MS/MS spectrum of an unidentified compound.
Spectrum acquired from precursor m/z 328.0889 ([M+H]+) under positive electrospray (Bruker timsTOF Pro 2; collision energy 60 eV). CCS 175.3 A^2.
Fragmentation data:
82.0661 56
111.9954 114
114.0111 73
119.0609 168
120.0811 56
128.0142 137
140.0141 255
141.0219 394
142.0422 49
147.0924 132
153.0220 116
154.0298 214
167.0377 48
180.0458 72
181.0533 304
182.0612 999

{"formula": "C14H18ClN3O2S", "smiles": "O=S(=O)(c1cnc(N2CC=CCC2)c(Cl)c1)N1CCCC1"}
